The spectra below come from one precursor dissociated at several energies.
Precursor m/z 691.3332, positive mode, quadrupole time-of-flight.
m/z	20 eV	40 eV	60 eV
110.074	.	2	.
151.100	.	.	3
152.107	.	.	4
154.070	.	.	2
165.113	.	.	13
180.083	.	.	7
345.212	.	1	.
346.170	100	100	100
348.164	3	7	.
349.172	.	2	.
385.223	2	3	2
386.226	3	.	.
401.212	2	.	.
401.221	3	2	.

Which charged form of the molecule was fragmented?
[2M+H]+
Which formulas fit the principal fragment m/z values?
346.170 C17H24N5OS+, 165.113 C8H13N4+
Top-ranked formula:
C17H23N5OS
2D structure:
CCc1nnc2n1CCN(CC(=O)N1CCCC1c1cccs1)C2
